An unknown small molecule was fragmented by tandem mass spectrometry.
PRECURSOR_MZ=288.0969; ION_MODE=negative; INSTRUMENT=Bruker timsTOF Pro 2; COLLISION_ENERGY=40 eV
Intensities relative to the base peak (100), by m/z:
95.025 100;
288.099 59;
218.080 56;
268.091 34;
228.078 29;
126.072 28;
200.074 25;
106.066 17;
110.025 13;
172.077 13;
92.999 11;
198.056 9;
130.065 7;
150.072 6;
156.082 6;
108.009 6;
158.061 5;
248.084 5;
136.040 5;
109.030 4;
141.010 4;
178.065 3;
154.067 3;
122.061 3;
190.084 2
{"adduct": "[M-H]-", "neutral_mass": "289.1038", "precursor_ion": "C12H13F3N3O2-", "fragments": "268.091 C12H12F2N3O2-; 248.084 C12H11FN3O2-; 228.078 C12H10N3O2-; 126.072 C7H9FN-; 108.009 C5H2NO2-; 106.066 C7H8N-; 95.025 C4H3N2O-", "neutral_losses": "FH (hydrogen fluoride) to 268.091", "formula": "C12H14F3N3O2", "rdbe": "6", "groups": "amide, pyrrolidine, trifluoromethyl", "smiles": "CC1(C)C(C(F)(F)F)CCN1C(=O)c1ccc(=O)[nH]n1"}
